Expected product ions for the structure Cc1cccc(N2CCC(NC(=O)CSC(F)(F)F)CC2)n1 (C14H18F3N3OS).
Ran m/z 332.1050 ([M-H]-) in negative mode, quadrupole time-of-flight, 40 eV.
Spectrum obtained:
68.9969  22 "CF3-" / 74.9716  23 "C2FS-" / 94.9778  24 "C2HF2S-" / 100.9683  100 "CF3S-"
CCS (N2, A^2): 179.9
